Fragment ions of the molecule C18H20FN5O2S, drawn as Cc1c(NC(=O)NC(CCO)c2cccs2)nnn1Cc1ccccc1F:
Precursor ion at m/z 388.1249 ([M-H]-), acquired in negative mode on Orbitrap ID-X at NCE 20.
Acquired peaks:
m/z|int
41.9981|20.0
44.0137|15.9
152.0168|53.8
157.0770|3.2
182.0273|100.0
